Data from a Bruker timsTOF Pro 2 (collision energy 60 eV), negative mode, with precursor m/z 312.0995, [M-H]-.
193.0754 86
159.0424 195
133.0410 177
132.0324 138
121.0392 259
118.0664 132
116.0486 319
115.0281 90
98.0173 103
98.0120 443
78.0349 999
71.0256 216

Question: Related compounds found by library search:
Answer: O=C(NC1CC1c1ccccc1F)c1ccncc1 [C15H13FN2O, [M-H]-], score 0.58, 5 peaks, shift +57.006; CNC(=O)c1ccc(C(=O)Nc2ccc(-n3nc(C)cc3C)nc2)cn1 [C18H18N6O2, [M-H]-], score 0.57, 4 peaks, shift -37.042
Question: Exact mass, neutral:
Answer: 313.1063
Question: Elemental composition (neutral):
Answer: C16H15N3O4
Question: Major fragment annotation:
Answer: 133.0410 C7H5N2O-, 121.0392 C6H5N2O-, 98.0120 C3H2N2O2-, 78.0349 C5H4N-, 71.0256 C2H3N2O-
Question: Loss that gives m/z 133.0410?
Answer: C9H9NO3
Question: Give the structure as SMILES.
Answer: NC(=O)C(Cc1ccccc1)NC(=O)c1ccnc(C(=O)O)c1
Question: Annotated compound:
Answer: 4-[(1-carbamoyl-2-phenylethyl)carbamoyl]pyridine-2-carboxylic acid
